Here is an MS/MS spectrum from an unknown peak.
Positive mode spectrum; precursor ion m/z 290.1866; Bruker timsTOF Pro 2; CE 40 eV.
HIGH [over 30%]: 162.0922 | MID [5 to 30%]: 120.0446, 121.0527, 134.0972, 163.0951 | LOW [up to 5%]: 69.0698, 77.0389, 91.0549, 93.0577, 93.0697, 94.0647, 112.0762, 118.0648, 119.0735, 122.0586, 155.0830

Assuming [M+H]+, what neutral mass results? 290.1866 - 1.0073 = 289.1793 Da.
Note: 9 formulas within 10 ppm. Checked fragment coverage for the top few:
C16H23N3O2 +1.0 ppm, 88%
C11H24ClN7 +4.0 ppm, 73%
C9H20FN9O +6.4 ppm, 86%
Alternative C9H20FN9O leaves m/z 155.0830 unexplained; C16H23N3O2 annotates it as C7H11N2O2+.
Fragments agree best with C16H23N3O2, which has 7 rings plus double bonds and a +1.0 ppm error.
Reading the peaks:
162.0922 C10H12NO+, loss of C6H12N2O
134.0972 C9H12N+, loss of C7H12N2O2
121.0527 C7H7NO+, loss of C9H17N2O
120.0446 C7H6NO+, loss of C9H18N2O
91.0549 C7H7+, loss of C9H17N3O2
Here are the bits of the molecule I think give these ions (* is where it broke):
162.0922 *C(=O)c1cc(C)n(C2CC2)c1C
134.0972 *c1cc(C)n(C2CC2)c1C
121.0527 *C(=O)c1cc(C)n(*)c1C
120.0446 *C(=O)c1cc(C)n(*)c1C
Output: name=2-[1-(1-cyclopropyl-2,5-dimethyl-1H-pyrrole-3-carbonyl)pyrrolidin-3-yl]acetamide; formula=C16H23N3O2; smiles=Cc1cc(C(=O)N2CCC(CC(N)=O)C2)c(C)n1C1CC1
